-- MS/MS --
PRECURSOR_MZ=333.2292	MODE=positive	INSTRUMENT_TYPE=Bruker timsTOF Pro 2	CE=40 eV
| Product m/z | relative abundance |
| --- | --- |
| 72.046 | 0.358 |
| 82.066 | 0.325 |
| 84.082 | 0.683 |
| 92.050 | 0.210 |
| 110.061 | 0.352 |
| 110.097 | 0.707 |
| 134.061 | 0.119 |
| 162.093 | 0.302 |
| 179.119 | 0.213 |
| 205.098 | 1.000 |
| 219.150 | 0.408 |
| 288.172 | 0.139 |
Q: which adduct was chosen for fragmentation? [M+H]+
Possible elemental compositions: C18H28N4O2 (+2.1 ppm), C18H36OS2 (+3.5 ppm), C13H29ClN8 (+4.7 ppm); 14 CHNOPSFCl formulas within 10 ppm
Chemical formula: C18H28N4O2
Notable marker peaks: 84.082 = tetrahydropyridinium (piperidine type)
Predicted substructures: secondary amine, urea, pyridine, piperidine
Structure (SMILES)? CN(C)C(=O)N1CCC(NC2CCCOC2c2ccncc2)CC1
Which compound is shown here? N,N-dimethyl-4-{[(2R,3S)-2-(pyridin-4-yl)oxan-3-yl]amino}piperidine-1-carboxamide
